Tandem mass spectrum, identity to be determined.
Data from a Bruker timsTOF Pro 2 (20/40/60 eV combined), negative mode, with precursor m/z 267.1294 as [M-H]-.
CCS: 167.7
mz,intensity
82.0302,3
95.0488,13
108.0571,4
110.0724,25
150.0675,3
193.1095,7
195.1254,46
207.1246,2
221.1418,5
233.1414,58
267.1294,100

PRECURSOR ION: C12H19N4OS-
FRAGMENTS: 233.1414 C12H17N4O-; 221.1418 C11H17N4O-; 195.1254 C9H15N4O-; 193.1095 C9H13N4O-; 110.0724 C5H8N3-; 108.0571 C5H6N3-; 95.0488 C6H7O-
FORMULA: C12H20N4OS
SMILES: Cc1cc(NC(=O)CN2CCCSCC2)n(C)n1
NAME: N-(1,3-dimethyl-1H-pyrazol-5-yl)-2-(1,4-thiazepan-4-yl)acetamide
